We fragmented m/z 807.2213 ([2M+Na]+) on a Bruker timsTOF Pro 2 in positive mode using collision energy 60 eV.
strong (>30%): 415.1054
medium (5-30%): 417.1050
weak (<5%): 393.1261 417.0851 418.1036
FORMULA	C17H20N4O5S
